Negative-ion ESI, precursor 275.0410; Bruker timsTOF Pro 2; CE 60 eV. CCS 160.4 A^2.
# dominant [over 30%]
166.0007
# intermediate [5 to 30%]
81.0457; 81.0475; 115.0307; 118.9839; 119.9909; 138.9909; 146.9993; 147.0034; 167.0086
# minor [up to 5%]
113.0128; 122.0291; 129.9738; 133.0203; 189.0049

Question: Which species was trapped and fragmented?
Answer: [M-H]-
Question: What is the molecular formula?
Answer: C12H9FN4OS
Question: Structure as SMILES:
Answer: Cn1cc(C(=O)Nc2nc3ccc(F)cc3s2)cn1
